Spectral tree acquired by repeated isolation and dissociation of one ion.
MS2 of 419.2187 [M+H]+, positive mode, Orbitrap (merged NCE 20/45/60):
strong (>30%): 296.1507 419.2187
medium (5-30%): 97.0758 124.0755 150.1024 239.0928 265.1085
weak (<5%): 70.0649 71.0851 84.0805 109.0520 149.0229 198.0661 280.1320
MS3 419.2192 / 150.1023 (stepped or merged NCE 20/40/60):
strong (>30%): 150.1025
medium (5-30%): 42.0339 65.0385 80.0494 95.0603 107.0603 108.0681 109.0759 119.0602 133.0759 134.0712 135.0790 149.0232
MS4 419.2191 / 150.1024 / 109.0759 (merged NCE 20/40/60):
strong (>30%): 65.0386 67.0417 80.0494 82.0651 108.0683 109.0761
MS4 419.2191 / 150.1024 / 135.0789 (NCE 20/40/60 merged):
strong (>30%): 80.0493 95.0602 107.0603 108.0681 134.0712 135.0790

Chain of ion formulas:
C23H27N6O2+, minus C15H15N3O2 gives C8H12N3+, minus C2H3N gives C6H9N2+
C23H27N6O2+, minus C15H15N3O2 gives C8H12N3+, minus CH3 gives C7H9N3+
- Elemental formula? C23H26N6O2
- Give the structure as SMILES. COc1ccccc1NC(=O)Nc1cccc(-c2ccc(N3CCN(C)CC3)nn2)c1
